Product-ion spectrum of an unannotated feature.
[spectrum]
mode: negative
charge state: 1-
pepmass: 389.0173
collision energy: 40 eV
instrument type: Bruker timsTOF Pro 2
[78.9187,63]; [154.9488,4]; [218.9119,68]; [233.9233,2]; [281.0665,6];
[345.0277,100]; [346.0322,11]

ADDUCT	[M-H]-
FORMULA	C14H19BrN2O4S
SMILES	O=C(O)c1ccc(S(=O)(=O)NCCN2CCCCC2)c(Br)c1
